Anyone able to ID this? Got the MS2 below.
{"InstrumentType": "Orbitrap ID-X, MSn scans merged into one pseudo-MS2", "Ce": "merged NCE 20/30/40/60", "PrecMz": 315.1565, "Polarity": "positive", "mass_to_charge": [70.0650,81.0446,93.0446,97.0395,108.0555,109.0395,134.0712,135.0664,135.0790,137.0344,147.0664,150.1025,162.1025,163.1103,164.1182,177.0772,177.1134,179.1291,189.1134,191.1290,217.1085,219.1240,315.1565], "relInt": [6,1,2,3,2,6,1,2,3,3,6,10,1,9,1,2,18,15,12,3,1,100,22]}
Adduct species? [M+H]+
Proposed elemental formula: C15H18N6O2
Predicted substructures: amide; pyrrolidine; pyrimidine
SMILES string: N1(c2ccnc(CNC(=O)COc3ncccn3)n2)CCCC1
